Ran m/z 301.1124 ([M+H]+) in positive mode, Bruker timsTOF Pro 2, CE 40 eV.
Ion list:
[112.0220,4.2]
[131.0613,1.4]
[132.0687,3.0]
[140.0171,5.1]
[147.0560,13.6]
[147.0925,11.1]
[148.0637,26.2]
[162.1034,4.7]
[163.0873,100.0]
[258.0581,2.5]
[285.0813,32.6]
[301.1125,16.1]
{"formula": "C15H16N4OS", "name": "5-[5-(2,4-dimethyl-1,3-thiazol-5-yl)-1,2,4-oxadiazol-3-yl]-2-(propan-2-yl)pyridine", "smiles": "Cc1nc(C)c(-c2nc(-c3ccc(C(C)C)nc3)no2)s1"}
